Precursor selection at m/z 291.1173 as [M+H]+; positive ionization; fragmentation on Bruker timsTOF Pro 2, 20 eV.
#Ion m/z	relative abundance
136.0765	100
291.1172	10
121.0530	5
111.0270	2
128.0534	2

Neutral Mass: 290.1089
Formula: C15H18N2O2S
Fragments: 136.0765 C8H10NO+; 121.0530 C7H7NO+
Smiles: COc1ccccc1NCC(=O)NCCc1cccs1
